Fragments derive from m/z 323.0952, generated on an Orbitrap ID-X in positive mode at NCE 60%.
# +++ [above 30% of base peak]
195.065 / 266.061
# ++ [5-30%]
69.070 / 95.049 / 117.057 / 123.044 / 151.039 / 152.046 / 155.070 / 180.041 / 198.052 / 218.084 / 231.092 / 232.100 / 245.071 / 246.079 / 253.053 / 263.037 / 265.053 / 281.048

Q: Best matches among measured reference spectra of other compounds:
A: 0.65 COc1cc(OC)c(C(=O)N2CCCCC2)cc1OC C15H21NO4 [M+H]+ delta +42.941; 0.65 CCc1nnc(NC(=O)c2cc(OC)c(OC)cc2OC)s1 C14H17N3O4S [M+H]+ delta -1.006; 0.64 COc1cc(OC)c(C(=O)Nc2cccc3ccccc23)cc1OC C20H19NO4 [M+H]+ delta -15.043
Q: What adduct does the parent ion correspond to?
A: [M+H-H2O]+
Q: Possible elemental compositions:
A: C7H20ClF2N6O3P (-1.8 ppm), C19H17ClN2O2 (+1.9 ppm), C11H21ClN4O4S (+3.8 ppm), C14H18Cl2N6 (+4.4 ppm); 45 CHNOPSFCl formulas within 5 ppm
Q: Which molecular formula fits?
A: C19H17ClN2O2
Q: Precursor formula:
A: C19H16ClN2O+
Q: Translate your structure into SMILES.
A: CCCN1C(=O)C(O)(c2c[nH]c3ccccc23)c2cc(Cl)ccc21
